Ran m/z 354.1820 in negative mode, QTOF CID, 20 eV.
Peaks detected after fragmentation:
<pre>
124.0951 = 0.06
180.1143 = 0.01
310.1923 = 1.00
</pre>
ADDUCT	[M-H]-
CANDIDATE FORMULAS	C20H25N3O3 (-0.9 ppm), C12H27ClFN7O2 (-1.7 ppm), C10H26FN9O2S (-6.0 ppm), C18H22FN7 (-7.9 ppm); 44 CHNOPSFCl formulas within 10 ppm
FORMULA	C20H25N3O3
PRECURSOR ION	C20H24N3O3-
GROUPS	carboxylic acid, amide, benzene ring, piperidine, pyrazole
SMILES	CC(C)c1cc(C(=O)N2CCC(C(=O)O)(c3ccccc3)CC2)nn1C
